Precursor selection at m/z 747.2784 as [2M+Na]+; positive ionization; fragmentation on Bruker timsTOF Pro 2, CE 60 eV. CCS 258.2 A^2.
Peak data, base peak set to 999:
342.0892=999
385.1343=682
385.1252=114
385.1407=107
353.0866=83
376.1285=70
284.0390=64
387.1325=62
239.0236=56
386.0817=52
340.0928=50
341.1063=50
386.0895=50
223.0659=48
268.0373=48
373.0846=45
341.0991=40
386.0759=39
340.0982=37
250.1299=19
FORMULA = C19H20F2N2O3
SMILES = C#CC(NC(=O)C1CC(=O)N(c2ccc(F)c(F)c2)C1)C1CCOCC1
